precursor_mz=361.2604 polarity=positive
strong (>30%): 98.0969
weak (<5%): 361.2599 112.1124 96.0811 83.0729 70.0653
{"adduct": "[M+H]+", "formula": "C20H32N4O2", "fragments": "98.0969 C6H12N+; 70.0653 C4H8N+", "name": "6-[methyl(2-{1'-methyl-[1,4'-bipiperidin]-4-yl}ethyl)amino]pyridine-2-carboxylic acid", "smiles": "C1CC(N2CCC(CCN(C)c3cccc(C(=O)O)n3)CC2)CCN1C", "instrument": "Bruker timsTOF Pro 2", "collision_energy": "40 eV", "ccs": "185.4"}
